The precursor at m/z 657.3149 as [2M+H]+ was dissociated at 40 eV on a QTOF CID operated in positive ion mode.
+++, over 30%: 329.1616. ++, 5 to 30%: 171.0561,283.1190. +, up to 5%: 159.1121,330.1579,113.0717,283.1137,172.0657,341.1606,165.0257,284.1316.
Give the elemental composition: C17H20N4O3. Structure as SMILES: O(CC)C(=O)N1CCN(C(=O)c2cc(-c3ccccc3)[nH]n2)CC1.
